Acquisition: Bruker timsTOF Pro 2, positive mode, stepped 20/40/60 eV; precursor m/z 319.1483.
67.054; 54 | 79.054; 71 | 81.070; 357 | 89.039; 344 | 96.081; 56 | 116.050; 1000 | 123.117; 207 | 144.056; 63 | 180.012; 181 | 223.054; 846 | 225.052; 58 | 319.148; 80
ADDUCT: [M+H]+
CANDIDATE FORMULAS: C10H22N8S2 (+0.4 ppm), C17H22N2O2S (+2.6 ppm), C12H20F2N6S (-8.8 ppm), C17H19FN2O3 (+9.6 ppm); 46 CHNOPSFCl formulas within 10 ppm
FORMULA: C17H22N2O2S
PRECURSOR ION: C17H23N2O2S+
FRAGMENTS: 223.054 C10H11N2O2S+; 180.012 C8H6NO2S+; 123.117 C9H15+; 116.050 C8H6N+; 96.081 C6H10N+; 89.039 C7H5+; 81.070 C6H9+; 79.054 C6H7+
SMILES: C12CCCCC1N(S(=O)(=O)c1cc(C#N)ccc1C)C(C)C2
NAME: 4-methyl-3-[(2-methyl-octahydro-1H-indol-1-yl)sulfonyl]benzonitrile
